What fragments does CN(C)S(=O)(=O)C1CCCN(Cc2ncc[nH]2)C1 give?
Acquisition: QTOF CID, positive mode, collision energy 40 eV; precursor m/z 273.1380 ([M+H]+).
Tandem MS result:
big peaks (over 30%): 84.082 [C5H10N+], 96.082 [C6H10N+], 98.097 [C6H12N+], 205.102 [C8H17N2O2S+] | mid-size peaks (5 to 30%): 81.046 [C4H5N2+], 162.059 [C6H12NO2S+], 164.119 [C9H14N3+] | small peaks (up to 5%): 82.066 [C5H8N+], 94.066 [C6H8N+], 193.102 [C7H17N2O2S+]
